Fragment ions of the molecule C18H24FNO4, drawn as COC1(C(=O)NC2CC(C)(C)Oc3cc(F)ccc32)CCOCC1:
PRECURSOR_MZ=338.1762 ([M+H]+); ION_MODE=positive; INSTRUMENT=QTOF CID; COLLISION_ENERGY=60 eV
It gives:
30-100%	109.0452 [C7H6F+] / 125.0400 [C7H6FO+]
5-30%	98.0601 [C5H8NO+] / 103.0547 [C8H7+] / 123.0604 [C8H8F+] / 151.0552 [C9H8FO+] / 164.0635 [C10H9FO+] / 179.0856
Collision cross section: 180.6
